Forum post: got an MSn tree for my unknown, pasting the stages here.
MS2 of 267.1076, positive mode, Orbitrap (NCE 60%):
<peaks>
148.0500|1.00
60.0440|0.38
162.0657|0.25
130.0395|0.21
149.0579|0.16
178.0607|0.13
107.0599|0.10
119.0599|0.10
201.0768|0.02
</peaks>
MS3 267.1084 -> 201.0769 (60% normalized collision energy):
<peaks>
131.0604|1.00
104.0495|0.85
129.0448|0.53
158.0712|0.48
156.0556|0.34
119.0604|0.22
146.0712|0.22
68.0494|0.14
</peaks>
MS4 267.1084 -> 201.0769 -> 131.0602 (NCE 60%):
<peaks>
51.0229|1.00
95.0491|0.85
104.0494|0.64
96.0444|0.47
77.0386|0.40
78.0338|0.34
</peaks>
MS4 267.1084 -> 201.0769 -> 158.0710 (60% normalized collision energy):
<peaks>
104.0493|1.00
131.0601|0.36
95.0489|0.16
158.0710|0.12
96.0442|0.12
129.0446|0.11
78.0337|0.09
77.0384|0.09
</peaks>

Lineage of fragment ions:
C11H15N4O4+ -(CH6O3)-> C10H9N4O+ -(CHNO)-> C9H8N3+
ADDUCT: [M+H]+
FORMULA: C11H14N4O4
CLASS: Organoheterocyclic compounds > Pyrrolopyrimidines
SMILES: O=c1nc[nH]c2c(C3NC(CO)C(O)C3O)c[nH]c12
NAME: Forodesine
